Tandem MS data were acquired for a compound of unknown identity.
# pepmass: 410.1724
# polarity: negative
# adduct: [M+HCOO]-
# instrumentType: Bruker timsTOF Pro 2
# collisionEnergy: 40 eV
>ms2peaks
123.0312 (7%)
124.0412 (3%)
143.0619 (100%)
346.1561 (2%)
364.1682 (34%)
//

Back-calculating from [M+HCOO]-, 410.1724 - 44.9982 yields a neutral mass of 365.1742 Da.
Accurate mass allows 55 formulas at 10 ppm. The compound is C21H23N3O3 (+0.7 ppm, 12 rings plus double bonds).
Going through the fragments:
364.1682 C21H22N3O3-, loss of formic acid from the adduct (CH2O2)
143.0619 C9H7N2-, loss of C13H17NO5
124.0412 C6H6NO2-, loss of C16H18N2O3
Cleavage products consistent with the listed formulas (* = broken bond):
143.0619 *n1ccnc1-c1ccccc1
124.0412 *NC(=O)Cc1ccoc1
Identified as O=C(Cc1ccoc1)NC1CC(Cn2ccnc2-c2ccccc2)CC1O (molecular formula C21H23N3O3).
